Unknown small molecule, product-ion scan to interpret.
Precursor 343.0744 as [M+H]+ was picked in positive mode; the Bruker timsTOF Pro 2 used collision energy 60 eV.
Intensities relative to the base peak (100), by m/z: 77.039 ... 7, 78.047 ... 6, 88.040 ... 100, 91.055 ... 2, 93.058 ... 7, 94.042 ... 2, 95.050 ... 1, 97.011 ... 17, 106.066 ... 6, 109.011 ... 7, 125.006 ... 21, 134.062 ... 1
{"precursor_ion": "C12H15F4N2O3S+", "formula": "C12H14F4N2O3S", "smiles": "O=C(NCCN=S(=O)(c1ccccc1)C(F)(F)F)OCCF"}
